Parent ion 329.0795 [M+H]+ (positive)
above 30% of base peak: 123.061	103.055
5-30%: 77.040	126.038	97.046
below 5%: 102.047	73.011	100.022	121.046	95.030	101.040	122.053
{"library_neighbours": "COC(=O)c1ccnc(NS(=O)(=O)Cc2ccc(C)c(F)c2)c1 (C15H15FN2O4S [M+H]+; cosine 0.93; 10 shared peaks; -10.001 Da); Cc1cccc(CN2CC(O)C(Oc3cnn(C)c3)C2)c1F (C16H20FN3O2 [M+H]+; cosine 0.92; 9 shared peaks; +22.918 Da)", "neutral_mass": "328.0715", "formula": "C14H17FN2O2S2", "smiles": "Cc1ccc(CS(=O)(=O)NC(C)c2nc(C)cs2)c(F)c1", "instrument": "Bruker timsTOF Pro 2", "collision_energy": "60 eV", "ccs": "169.6"}
